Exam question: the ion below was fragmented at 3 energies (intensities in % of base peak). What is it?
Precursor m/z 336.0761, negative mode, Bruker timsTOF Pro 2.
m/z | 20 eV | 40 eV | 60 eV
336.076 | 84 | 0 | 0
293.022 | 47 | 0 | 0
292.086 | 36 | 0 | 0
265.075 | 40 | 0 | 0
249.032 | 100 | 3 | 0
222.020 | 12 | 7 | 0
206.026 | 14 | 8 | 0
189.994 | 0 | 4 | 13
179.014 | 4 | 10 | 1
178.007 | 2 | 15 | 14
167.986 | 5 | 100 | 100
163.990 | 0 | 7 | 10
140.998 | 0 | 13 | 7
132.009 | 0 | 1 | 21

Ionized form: [M-H]-
Formula: C15H16ClN3O4
What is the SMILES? CCCOc1ccc(NC(=O)c2cc(C(=O)O)nn2C)cc1Cl
